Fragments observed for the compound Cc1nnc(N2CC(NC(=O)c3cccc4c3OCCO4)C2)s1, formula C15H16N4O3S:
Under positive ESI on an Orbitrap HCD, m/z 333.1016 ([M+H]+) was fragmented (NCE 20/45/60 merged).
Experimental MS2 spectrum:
54.0339 3 C3H4N+
79.0543 4 C6H7+
86.0060 3
107.0130 9 C6H3O2+
107.0494 8 C7H7O+
154.0434 12 C6H8N3S+
163.0392 100 C9H7O3+
333.1013 77 C15H17N4O3S+
